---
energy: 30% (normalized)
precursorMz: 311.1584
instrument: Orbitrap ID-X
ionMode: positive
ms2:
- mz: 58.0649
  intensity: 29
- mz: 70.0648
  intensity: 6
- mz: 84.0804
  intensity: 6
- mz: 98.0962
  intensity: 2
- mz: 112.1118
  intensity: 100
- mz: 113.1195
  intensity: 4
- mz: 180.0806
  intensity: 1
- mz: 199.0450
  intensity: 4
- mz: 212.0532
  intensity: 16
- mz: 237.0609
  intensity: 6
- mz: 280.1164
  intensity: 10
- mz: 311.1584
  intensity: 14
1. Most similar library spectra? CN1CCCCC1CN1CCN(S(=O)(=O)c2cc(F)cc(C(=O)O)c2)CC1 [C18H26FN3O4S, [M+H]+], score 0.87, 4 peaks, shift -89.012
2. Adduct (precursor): [M+H]+
3. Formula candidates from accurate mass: C15H25ClF2O2 (0.0 ppm), C13H21F3N2O3 (+2.2 ppm), C19H22N2S (+2.4 ppm), C9H20F2N8S (+3.7 ppm), C13H24F2N2O2S (-4.9 ppm); 14 CHNOPSFCl formulas within 5 ppm
4. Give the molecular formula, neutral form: C19H22N2S
5. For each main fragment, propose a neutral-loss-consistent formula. 280.1164 C18H18NS+, 237.0609 C15H11NS+, 212.0532 C13H10NS+, 112.1118 C7H14N+, 58.0649 C3H8N+
6. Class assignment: Benzothiazines / Phenothiazines
7. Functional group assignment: tertiary amine, aniline nitrogen, benzene ring, piperidine
8. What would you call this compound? Pecazine
9. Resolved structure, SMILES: CN1CCCC(CN2c3ccccc3Sc3ccccc32)C1
